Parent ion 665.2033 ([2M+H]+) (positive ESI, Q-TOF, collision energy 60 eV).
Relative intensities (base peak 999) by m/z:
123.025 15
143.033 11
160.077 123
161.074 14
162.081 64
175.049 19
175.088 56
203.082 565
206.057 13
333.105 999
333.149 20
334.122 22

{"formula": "C17H14F2N2O3", "rdbe": "11", "groups": "amide, lactam, benzene ring, aryl fluoride", "smiles": "O=C(COc1cc(F)ccc1F)Nc1ccc2c(c1)CCC(=O)N2"}
